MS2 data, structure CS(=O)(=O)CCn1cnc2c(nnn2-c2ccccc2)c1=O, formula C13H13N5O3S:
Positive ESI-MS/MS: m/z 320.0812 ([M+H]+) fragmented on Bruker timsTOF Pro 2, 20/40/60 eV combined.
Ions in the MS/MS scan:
77.0393,0.04(C6H5+) 103.0427,0.10
107.0169,0.09(C3H7O2S+) 114.0343,0.04
130.0558,0.05 131.0615,0.06
141.0456,0.05 156.0565,0.09
157.0639,0.04 158.0512,0.05
159.0555,0.05 168.0566,0.13
185.0627,0.24 212.0827,0.11
213.0715,0.09 320.0822,1.00(C13H14N5O3S+)
Ion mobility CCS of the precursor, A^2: 169.0
